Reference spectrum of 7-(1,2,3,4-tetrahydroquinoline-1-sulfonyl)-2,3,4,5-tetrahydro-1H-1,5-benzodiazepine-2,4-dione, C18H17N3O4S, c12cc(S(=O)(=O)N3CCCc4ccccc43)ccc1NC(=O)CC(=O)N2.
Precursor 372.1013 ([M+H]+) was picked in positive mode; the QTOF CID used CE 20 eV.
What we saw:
132.0818 78
133.0891 90
176.0576 2
330.0908 22
372.1015 100
